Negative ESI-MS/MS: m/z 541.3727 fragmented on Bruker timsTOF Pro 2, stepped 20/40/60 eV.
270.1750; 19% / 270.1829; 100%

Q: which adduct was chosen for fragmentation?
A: [2M-H]-
Q: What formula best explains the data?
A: C13H25N3O3
Q: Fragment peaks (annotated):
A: 270.1829 C13H24N3O3-
